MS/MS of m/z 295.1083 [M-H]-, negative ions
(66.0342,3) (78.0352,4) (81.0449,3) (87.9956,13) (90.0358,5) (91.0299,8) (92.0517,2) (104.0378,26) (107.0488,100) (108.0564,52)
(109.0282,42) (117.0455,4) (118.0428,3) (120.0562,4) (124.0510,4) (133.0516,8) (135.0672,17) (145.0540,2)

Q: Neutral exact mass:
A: 296.1152
Q: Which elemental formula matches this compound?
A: C12H17ClN6O
Q: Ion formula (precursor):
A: C12H16ClN6O-
Q: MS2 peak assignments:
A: 135.0672 C6H7N4-, 133.0516 C6H5N4-, 124.0510 C5H6N3O-, 120.0562 C6H6N3-, 108.0564 C5H6N3-, 104.0378 C6H4N2-, 91.0299 C5H3N2-, 78.0352 C5H4N-
Q: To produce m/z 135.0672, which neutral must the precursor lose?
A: C6H9ClN2O
Q: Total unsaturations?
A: 7
Q: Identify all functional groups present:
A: methoxy; tertiary amine; pyrrolidine; pyrazole; aryl chloride
Q: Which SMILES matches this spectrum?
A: C1(c2c[nH]nn2)CN(Cc2c(Cl)cnn2C)CC1OC
Q: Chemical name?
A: 4-[(3S,4S)-1-[(4-chloro-1-methyl-1H-pyrazol-5-yl)methyl]-4-methoxypyrrolidin-3-yl]-1H-1,2,3-triazole
Q: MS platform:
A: Bruker timsTOF Pro 2
Q: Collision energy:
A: 60 eV
Q: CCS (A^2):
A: 168.8
